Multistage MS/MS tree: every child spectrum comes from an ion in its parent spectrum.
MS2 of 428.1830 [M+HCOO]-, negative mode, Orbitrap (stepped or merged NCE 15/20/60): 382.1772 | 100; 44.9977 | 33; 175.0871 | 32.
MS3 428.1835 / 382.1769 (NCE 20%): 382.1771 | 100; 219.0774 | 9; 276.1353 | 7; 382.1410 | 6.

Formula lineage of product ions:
C22H26N3O6-, minus CH2O2 gives C21H24N3O4-
formula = C21H25N3O4
smiles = COc1ccccc1CN(CCO)C(=O)c1ccc2c(c1)NC(=O)C(C)N2C
